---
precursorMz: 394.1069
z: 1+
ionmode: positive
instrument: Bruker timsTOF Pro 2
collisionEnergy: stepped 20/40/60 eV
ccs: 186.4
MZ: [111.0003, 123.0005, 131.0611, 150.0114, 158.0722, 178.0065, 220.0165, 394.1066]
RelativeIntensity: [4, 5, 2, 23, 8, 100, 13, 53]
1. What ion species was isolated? [M+H]+
2. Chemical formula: C20H16ClN5O2
3. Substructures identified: amide; benzene ring; aryl chloride
4. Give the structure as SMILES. Cc1onc(-c2ccccc2Cl)c1C(=O)NCc1ncnn1-c1ccccc1
